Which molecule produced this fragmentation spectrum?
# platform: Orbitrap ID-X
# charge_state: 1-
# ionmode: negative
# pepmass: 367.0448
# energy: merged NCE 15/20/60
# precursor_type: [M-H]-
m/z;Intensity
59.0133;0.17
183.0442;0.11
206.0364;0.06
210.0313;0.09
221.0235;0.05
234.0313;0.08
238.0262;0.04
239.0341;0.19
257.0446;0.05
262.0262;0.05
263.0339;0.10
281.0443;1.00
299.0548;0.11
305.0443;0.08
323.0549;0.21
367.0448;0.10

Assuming [M-H]-, subtracting the adduct gives 367.0448 + 1.0073 = 368.0521 Da for the neutral.
88 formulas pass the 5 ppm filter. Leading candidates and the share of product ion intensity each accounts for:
C13H19ClFN2O3PS -1.6 ppm, 91%
C15H16F4O2S2 -1.9 ppm, 84%
C19H12O8 -3.1 ppm, 100%
The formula C19H12O8 best accounts for the observed fragments, at -3.1 ppm and RDBE 14.
MS2 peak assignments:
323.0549 C18H11O6-, loss of carbon dioxide (CO2)
299.0548 C16H11O6-, loss of C3O2
281.0443 C16H9O5-, loss of C3H2O3
239.0341 C14H7O4-, loss of C5H4O4
59.0133 C2H3O2-, loss of C17H8O6; acetate or sugar cross-ring ion
Solution: Diacerein (C19H12O8), SMILES OC(=O)c1cc(OC(C)=O)c2c(c1)C(=O)c1cccc(OC(C)=O)c1C2=O.
